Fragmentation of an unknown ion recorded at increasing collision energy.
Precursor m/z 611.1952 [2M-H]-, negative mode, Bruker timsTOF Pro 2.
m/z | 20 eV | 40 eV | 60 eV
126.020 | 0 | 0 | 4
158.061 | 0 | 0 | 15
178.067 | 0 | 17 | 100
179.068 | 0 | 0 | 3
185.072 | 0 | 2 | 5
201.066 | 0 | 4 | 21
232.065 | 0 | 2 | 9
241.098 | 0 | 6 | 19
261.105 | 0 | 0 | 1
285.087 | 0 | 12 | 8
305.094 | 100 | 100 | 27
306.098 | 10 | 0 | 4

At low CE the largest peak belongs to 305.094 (C15H14FN2O4-); by high CE, 178.067 (C10H9FNO-) is largest.
FRAGMENTS: 305.094 C15H14FN2O4-; 241.098 C14H13N2O2-; 201.066 C11H9N2O2-; 178.067 C10H9FNO-; 158.061 C10H8NO-
FORMULA: C15H15FN2O4
SMILES: O=C(NC1(C(=O)O)CC1)c1cc(N2CCCC2=O)ccc1F
